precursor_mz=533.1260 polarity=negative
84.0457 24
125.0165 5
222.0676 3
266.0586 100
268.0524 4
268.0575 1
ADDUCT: [2M-H]-
FORMULA: C13H14ClNO3
SMILES: O=C(O)C1(C(=O)NCCc2ccccc2Cl)CC1
INSTRUMENT: Bruker timsTOF Pro 2
COLLISION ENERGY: 40 eV
CCS: 222.5
